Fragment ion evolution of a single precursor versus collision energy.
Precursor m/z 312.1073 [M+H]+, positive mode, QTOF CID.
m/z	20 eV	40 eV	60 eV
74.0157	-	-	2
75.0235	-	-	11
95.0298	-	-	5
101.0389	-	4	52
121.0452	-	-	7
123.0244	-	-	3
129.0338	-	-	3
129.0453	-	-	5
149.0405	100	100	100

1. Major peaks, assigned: 149.0405 C9H6FO+, 101.0389 C8H5+
2. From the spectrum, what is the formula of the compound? C15H18FNO3S
3. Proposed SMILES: CC1(C)CN(Cc2cc3cc(F)ccc3o2)CCS1(=O)=O
